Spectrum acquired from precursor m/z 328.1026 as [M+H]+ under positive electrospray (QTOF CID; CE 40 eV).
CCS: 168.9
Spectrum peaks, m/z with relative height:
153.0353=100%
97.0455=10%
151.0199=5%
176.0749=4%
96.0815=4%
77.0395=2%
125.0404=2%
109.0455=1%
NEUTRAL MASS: 327.0941
CANDIDATE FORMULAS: C15H18FNO4S (+3.9 ppm), C8H13ClF3N9 (+5.7 ppm), C10H19ClFN5O2S (+6.5 ppm); 61 CHNOPSFCl formulas within 10 ppm
FORMULA: C15H18FNO4S
FRAGMENTS: 153.0353 C8H6FO2+; 151.0199 C8H4FO2+; 97.0455 C6H6F+
SMILES: C=CCN(Cc1ccc(F)cc1C(=O)O)C1CCS(=O)(=O)C1
